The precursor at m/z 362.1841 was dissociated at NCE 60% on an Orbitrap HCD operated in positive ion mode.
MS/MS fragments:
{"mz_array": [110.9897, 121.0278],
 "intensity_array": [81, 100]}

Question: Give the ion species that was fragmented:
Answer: [M+Na]+
Question: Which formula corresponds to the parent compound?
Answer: C20H25N3O2
Question: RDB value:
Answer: 10
Question: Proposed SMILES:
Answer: CCC(C(=O)N1CCC(c2nnc(C3CC3)o2)CC1)c1ccccc1
